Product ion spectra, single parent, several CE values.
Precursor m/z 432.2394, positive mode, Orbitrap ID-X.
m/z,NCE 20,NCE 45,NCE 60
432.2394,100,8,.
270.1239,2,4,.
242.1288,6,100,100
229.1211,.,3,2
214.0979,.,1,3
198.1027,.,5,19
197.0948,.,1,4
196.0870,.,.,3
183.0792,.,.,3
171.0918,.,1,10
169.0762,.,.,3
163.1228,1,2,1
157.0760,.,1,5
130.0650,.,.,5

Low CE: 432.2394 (C25H30N5O2+) most intense. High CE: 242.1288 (C14H16N3O+) most intense.
- How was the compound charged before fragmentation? [M+H]+
- Which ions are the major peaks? 242.1288 C14H16N3O+, 198.1027 C12H12N3+
- Formula: C25H29N5O2
- Translate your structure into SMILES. O=C(Cn1cc(-c2ccccc2)c(N2CCOCC2)n1)N1CCN(c2ccccc2)CC1
